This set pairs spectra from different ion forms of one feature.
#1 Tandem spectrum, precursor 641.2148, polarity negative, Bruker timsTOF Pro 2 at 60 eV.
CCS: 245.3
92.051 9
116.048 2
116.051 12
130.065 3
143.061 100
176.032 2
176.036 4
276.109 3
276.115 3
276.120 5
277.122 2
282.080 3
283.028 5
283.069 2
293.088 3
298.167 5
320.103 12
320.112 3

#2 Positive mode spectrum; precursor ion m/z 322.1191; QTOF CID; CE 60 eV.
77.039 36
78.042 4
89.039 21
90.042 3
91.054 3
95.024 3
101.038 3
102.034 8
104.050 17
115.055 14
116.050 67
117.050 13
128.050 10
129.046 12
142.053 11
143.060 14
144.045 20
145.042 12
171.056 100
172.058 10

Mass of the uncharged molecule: 321.1110 from 641.2148 as [2M-H]-, 321.1118 from 322.1191 as [M+H]+.
Formula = C18H15N3O3
Fragments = from the [2M-H]- precursor, 320.103 C18H14N3O3-; 176.036 C9H6NO3-; 143.061 C9H7N2-; 116.051 C8H6N-; 92.051 C6H6N-
Smiles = Cc1ccc(C(=O)O)cc1NC(=O)c1cnn(-c2ccccc2)c1
